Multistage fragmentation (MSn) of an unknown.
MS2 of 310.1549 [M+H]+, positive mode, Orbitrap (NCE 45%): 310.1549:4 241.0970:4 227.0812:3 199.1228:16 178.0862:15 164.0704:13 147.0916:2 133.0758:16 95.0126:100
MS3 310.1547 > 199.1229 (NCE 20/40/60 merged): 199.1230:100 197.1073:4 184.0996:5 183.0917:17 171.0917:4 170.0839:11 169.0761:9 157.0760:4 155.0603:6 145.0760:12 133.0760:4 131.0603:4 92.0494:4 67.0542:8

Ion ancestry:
C18H20N3O2+ -(C5H5NO2)-> C13H15N2+
1. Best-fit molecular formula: C18H19N3O2
2. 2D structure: Cn1c(C2CCCCN2C(=O)c2ccco2)nc2ccccc21
